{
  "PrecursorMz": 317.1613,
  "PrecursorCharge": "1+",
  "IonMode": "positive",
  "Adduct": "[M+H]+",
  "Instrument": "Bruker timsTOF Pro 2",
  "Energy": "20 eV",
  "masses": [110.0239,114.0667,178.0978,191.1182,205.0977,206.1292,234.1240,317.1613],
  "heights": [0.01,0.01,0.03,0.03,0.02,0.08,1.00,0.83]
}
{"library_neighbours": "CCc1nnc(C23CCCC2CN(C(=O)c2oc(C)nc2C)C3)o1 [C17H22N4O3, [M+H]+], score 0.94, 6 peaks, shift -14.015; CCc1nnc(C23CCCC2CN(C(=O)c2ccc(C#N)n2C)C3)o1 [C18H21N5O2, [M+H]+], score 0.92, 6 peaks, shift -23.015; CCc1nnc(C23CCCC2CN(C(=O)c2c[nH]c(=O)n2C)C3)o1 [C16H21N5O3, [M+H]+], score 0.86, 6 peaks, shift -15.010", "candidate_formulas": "C8H22ClFN8O2 (+0.6 ppm), C16H20N4O3 (+1.5 ppm), C13H24N4O3S (-9.1 ppm), C14H19F3N4O (+9.3 ppm); 36 CHNOPSFCl formulas within 10 ppm", "formula": "C16H20N4O3", "fragments": "234.1240 C12H16N3O2+, 206.1292 C11H16N3O+, 191.1182 C11H15N2O+", "name": "2-[(3aR,6aR)-2-(4-methyl-1,3-oxazole-5-carbonyl)-octahydrocyclopenta[c]pyrrol-3a-yl]-5-ethyl-1,3,4-oxadiazole", "smiles": "CCc1nnc(C23CCCC2CN(C(=O)c2ocnc2C)C3)o1"}
